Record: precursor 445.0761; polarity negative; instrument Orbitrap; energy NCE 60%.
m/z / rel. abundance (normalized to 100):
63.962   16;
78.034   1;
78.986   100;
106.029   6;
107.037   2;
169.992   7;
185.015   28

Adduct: [M-H]-
Fragments: 169.992 C6H4NO3S-, 106.029 C6H4NO-, 78.986 CH3O2S-, 63.962 O2S-
Formula: C19H24Cl2N2O4S
Class: Benzenoids > Benzene and substituted derivatives > Sulfanilides
Smiles: CN(CCc1ccc(Cl)c(Cl)c1)CC(O)COc1ccc(NS(C)(=O)=O)cc1
